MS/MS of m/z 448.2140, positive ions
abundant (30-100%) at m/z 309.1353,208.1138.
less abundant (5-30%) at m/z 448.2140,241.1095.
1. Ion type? [M+H]+
2. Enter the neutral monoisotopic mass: 447.2071
3. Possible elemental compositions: C25H26FN5O2 (-0.7 ppm), C21H35Cl2F4N (-3.5 ppm), C24H31ClFN3O2 (-4.8 ppm); 70 CHNOPSFCl formulas within 5 ppm
4. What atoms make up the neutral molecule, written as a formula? C25H26FN5O2
5. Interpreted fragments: 309.1353 C17H17N4O2+; 208.1138 C12H15FNO+
6. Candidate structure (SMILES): c1(C)nn(CCCC(=O)NCCc2ccc(F)cc2)c(=O)c2nn(-c3ccc(C)cc3)cc12
7. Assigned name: K-Ras-PDEdelta-IN-1
8. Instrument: Orbitrap ID-X
9. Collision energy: NCE 20
